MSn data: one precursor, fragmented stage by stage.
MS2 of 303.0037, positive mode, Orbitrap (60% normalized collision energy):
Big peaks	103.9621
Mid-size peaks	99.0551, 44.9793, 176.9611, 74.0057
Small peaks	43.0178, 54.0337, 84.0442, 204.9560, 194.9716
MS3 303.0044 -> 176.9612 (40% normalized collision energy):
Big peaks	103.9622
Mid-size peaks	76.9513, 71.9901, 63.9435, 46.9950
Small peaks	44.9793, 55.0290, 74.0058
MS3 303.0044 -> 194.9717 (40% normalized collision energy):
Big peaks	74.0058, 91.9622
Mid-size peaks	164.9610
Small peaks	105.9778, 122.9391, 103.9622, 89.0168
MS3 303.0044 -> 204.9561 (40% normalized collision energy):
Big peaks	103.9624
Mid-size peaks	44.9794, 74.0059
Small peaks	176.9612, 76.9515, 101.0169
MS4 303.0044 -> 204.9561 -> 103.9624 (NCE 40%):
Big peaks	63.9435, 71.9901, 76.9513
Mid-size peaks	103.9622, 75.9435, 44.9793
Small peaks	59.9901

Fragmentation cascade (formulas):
C9H11N4O2S3+ -(C5H6N2O2)-> C4H5N2S3+
C9H11N4O2S3+ -(C4H6N2O)-> C5H5N2OS3+
adduct	[M+H]+
formula	C9H10N4O2S3
smiles	CSc1nsc(SCC(=O)Nc2cc(C)on2)n1
name	Acetamide, N-(5-methyl-3-isoxazolyl)-2-[[3-(methylthio)-1,2,4-thiadiazol-5-yl]thio]-
